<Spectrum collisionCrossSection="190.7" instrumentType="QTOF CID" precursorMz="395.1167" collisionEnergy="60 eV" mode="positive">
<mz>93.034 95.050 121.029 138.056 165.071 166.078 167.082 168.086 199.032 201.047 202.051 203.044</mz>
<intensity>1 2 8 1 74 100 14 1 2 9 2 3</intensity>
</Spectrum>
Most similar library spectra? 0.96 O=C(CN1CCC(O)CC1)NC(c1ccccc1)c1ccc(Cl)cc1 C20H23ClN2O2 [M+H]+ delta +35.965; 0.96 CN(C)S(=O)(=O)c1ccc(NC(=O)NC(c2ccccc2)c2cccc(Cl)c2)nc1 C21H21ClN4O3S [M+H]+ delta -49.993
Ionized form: [M+H]+
Provide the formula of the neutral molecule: C22H19ClN2O3
Give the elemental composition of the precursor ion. C22H20ClN2O3+
Groups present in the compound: amide, benzene ring, aryl chloride
Can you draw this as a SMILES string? c1cc(Cl)ccc1C(NC(=O)COc1ccc(C(N)=O)cc1)c1ccccc1
